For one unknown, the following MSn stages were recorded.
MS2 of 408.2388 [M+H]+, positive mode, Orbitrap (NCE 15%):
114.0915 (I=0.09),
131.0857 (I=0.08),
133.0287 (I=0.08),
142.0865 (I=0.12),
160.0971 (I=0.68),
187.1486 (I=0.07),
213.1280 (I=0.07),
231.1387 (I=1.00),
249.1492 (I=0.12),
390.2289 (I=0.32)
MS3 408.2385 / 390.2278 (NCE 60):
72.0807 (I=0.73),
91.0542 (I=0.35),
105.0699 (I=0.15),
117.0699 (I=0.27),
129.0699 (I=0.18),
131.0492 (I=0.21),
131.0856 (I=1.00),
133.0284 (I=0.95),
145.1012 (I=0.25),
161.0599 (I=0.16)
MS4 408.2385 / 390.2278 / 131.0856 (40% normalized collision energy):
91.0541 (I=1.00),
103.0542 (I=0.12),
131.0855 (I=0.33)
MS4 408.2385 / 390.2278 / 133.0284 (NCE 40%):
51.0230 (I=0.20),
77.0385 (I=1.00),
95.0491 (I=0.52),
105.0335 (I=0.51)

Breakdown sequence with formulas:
C22H34NO6+, minus H2O gives C22H32NO5+, minus C12H21NO5 gives C10H11+
C22H34NO6+, minus H2O gives C22H32NO5+, minus C14H27NO3 gives C8H5O2+
Predicted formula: C22H33NO6. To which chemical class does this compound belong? Organoheterocyclic compounds / Naphthofurans. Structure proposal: CC(=O)NC(C(=O)OC1CCC(C)(C)C2CC=C3C(=O)OCC3(O)C12C)C(C)C. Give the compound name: Berkedrimane B.
